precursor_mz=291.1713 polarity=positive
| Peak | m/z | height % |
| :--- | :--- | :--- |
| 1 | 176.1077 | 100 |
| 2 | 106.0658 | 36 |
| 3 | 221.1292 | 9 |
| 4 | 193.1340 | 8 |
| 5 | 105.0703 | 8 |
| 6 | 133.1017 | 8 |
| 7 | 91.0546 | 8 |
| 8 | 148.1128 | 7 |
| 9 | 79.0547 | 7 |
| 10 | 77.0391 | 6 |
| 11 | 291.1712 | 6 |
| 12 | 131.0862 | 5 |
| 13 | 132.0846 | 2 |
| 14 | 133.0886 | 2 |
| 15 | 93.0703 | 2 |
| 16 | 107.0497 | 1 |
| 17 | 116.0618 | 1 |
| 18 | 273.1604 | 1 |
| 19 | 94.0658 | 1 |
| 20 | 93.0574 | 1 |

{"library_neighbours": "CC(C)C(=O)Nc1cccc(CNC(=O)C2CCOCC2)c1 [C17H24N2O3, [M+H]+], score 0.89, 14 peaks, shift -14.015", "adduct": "[M+H]+", "formula": "C16H22N2O3", "fragments": "221.1292 C12H17N2O2+; 193.1340 C11H17N2O+; 176.1077 C11H14NO+; 106.0658 C7H8N+; 91.0546 C7H7+", "diagnostic_ions": "91.0546 = benzyl/tropylium; 77.0391 = phenyl", "groups": "amide; benzene ring", "smiles": "CC(C)C(=O)Nc1cccc(CNC(=O)C2CCOC2)c1", "instrument": "Bruker timsTOF Pro 2", "collision_energy": "20/40/60 eV combined", "ccs": "169.2"}
